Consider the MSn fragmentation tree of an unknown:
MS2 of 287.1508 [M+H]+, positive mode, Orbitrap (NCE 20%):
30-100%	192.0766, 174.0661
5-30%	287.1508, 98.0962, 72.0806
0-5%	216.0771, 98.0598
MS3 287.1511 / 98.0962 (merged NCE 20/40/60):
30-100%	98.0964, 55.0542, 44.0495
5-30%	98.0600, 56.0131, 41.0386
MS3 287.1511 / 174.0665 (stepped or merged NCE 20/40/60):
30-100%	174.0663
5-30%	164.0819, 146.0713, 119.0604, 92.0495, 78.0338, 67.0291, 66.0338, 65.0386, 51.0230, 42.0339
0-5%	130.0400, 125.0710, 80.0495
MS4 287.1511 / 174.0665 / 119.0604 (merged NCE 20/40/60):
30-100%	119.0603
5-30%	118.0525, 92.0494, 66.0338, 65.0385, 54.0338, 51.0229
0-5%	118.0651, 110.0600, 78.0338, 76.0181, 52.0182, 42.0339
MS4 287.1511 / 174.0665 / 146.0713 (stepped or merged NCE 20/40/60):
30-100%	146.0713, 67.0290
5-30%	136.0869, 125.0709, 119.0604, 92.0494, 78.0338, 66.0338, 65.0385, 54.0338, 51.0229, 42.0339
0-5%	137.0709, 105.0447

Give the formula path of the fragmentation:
C15H19N4O2+, minus C9H7N3O2 gives C6H12N+
C15H19N4O2+, minus C6H11NO gives C9H8N3O+, minus C2HNO gives C7H7N2+
C15H19N4O2+, minus C6H11NO gives C9H8N3O+, minus CO gives C8H8N3+
Formula: C15H18N4O2
Smiles: Cc1cc(C)n2ncc(C(=O)N3CCOCC34CC4)c2n1
